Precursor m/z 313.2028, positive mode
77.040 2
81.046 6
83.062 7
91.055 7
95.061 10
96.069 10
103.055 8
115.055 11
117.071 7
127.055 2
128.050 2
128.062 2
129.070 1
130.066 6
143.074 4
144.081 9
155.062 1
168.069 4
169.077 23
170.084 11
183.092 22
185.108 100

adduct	[M+H]+
formula	C18H24N4O
precursor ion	C18H25N4O+
fragments	185.108 C12H13N2+; 183.092 C12H11N2+; 170.084 C11H10N2+; 169.077 C11H9N2+; 103.055 C8H7+; 96.069 C5H8N2+; 95.061 C5H7N2+; 83.062 C4H7N2+
rdbe	9
groups	urea; benzene ring; imidazole
smiles	CN(C(=O)NC(Cc1nccn1C)c1ccccc1)C1CCC1
instrument	Bruker timsTOF Pro 2
collision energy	60 eV
ccs	179.3
